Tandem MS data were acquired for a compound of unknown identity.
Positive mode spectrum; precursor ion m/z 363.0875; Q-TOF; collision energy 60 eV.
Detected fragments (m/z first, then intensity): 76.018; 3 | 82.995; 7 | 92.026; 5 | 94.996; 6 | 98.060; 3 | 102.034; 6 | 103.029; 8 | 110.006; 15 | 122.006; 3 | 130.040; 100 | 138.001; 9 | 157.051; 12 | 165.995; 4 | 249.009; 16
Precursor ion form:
[M+H]+
Q: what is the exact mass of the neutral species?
362.0797
Elemental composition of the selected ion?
C14H15N6O4S+
Q: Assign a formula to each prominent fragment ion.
249.009 C9H5N4O3S+, 165.995 C7H4NO2S+, 157.051 C8H5N4+, 138.001 C6H4NOS+, 110.006 C5H4NS+, 103.029 C6H3N2+, 102.034 C7H4N+, 94.996 C5H3S+
Fragment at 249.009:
C9H5N4O3S+
Neutral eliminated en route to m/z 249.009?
C5H10N2O
Identify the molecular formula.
C14H14N6O4S
Calculate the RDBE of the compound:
11
Substructure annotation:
amide, lactam, aniline nitrogen, sulfonamide, benzene ring
Propose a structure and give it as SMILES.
N(C(=O)c1ccc2c(c1)S(=O)(=O)Nc1ncnn1-2)C1CCN(C)C1=O
